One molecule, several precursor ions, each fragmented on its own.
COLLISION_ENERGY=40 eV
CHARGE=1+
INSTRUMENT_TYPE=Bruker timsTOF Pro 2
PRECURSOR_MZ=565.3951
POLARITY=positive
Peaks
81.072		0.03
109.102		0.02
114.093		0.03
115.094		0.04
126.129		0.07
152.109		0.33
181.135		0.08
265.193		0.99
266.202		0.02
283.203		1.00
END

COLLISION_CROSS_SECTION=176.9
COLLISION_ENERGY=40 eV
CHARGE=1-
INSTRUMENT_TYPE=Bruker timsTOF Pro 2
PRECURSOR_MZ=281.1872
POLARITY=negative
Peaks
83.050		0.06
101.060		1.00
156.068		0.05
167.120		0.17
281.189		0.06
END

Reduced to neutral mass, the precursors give 282.1939 from 565.3951 as [2M+H]+, 282.1945 from 281.1872 as [M-H]-.
formula: C15H26N2O3
fragments: from the [2M+H]+ precursor, 283.203 C15H27N2O3+, 265.193 C15H25N2O2+, 181.135 C10H17N2O+, 152.109 C9H14NO+, 126.129 C8H16N+
smiles: CC(C)C(CNC(=O)N1CCC(C2CC2)CC1)C(=O)O
